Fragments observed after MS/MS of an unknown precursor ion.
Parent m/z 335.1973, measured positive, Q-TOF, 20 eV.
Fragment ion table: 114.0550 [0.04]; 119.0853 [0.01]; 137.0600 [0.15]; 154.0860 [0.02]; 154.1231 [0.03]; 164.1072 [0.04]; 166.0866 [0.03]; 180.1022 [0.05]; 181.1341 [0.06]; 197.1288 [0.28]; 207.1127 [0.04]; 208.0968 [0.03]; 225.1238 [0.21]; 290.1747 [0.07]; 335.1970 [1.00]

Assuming [M+H]+, subtracting the adduct gives 335.1973 - 1.0073 = 334.1900 Da for the neutral.
Considering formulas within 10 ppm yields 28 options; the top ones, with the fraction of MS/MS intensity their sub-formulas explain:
C11H26N8O2S +0.2 ppm, 97%
C18H26N2O4 +2.3 ppm, 100%
C12H27N6O3P +5.4 ppm, 94%
C11H23FN8O3 +6.9 ppm, 94%
C13H24F2N6O2 -8.5 ppm, 87%
Result: C18H26N2O4 explains the most MS/MS signal at +2.3 ppm, RDBE 7.
Major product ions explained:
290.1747 C17H24NO3+, loss of formamide (or NH3 + CO) (CH3NO)
225.1238 C11H17N2O3+, loss of C7H10O
197.1288 C10H17N2O2+, loss of C8H10O2
181.1341 C10H17N2O+, loss of C8H10O3
180.1022 C10H14NO2+, loss of C8H13NO2
137.0600 C8H9O2+, loss of C10H18N2O2
114.0550 C5H8NO2+, loss of C13H19NO2
The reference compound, CC(C)c1ccoc1C(=O)N1CCC(C2CCC(C(N)=O)O2)CC1, has the formula C18H26N2O4.
